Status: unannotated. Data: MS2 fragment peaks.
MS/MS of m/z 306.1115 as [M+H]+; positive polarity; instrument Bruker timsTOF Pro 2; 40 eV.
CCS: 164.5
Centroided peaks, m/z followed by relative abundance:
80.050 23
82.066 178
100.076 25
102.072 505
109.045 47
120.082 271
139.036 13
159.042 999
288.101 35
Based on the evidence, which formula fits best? C14H15F4NO2
Structure, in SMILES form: O=C(Cc1cccc(C(F)(F)F)c1)N1CC(F)CC1CO
Assigned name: 1-[(2S,4S)-4-fluoro-2-(hydroxymethyl)pyrrolidin-1-yl]-2-[3-(trifluoromethyl)phenyl]ethan-1-one
